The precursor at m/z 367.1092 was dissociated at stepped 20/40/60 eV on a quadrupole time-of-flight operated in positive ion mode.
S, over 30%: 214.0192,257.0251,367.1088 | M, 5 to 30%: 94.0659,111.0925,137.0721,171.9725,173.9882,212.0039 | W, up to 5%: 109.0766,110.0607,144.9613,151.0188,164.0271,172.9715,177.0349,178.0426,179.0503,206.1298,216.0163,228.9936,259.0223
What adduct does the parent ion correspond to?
[M+H]+
Neutral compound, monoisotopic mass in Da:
366.1014
Possible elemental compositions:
C14H23ClN2O5S (+0.8 ppm), C17H20Cl2N4O (+1.4 ppm), C13H15ClF4N6 (+9.9 ppm); 134 CHNOPSFCl formulas within 10 ppm
Best-fit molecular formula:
C17H20Cl2N4O
Best-matching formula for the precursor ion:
C17H21Cl2N4O+
Main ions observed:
257.0251 C11H11Cl2N2O+, 214.0192 C10H10Cl2N+, 171.9725 C7H4Cl2N+
Which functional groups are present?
aniline nitrogen; nitrile; urea; benzene ring; piperidine; pyrrolidine; aryl chloride
Q: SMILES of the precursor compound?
C(=O)(NC1CCN(c2ccc(Cl)cc2Cl)C1)N1CCC(C#N)CC1
